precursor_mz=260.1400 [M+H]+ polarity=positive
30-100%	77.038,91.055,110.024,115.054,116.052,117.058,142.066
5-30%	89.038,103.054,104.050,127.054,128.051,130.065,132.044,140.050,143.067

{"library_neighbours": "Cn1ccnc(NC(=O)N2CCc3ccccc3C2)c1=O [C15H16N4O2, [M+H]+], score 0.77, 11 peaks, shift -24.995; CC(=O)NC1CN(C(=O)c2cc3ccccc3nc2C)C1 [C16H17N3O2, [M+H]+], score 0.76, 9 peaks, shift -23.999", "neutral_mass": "259.1321", "candidate_formulas": "C9H20F3N3S (-1.1 ppm), C6H19ClFN7O (+1.4 ppm), C14H17N3O2 (+2.5 ppm), C9H17F4N3O (+7.5 ppm); 12 CHNOPSFCl formulas within 10 ppm", "formula": "C14H17N3O2", "groups": "amide; secondary amine; benzene ring", "smiles": "CCNCc1cccc(NC(=O)c2ncoc2C)c1", "instrument": "Bruker timsTOF Pro 2", "collision_energy": "60 eV", "ccs": "167.2"}
